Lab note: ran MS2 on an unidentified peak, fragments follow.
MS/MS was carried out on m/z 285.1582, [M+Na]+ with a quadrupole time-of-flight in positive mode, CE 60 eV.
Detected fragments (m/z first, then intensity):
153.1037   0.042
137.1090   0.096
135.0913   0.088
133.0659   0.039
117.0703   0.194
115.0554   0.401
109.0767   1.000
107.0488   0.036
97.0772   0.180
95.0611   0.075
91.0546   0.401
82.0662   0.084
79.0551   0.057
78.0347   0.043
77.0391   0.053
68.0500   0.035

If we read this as [M+Na]+, the neutral should be 285.1582 - 22.9892 = 262.1690 Da.
Candidates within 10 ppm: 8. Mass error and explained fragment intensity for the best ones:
C8H22N8S +0.6 ppm, 71%
C12H23FN2O3 -1.1 ppm, 17%
C15H22N2O2 +3.2 ppm, 99%
C10H23ClN6 +6.5 ppm, 15%
C8H19FN8O +9.1 ppm, 82%
The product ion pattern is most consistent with C15H22N2O2 (mass error +3.2 ppm, RDBE 6).
Subformula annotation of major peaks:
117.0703 C9H9+, loss of C6H13N2NaO2
115.0554 C9H7+, loss of C6H15N2NaO2
109.0767 C6H9N2+, loss of C9H13NaO2
97.0772 C5H9N2+, loss of C10H13NaO2
91.0546 C7H7+, loss of C8H15N2NaO2
We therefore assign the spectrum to C1CCC(NC(=O)NCCOc2cccc(C)c2)C1, a compound of formula C15H22N2O2.
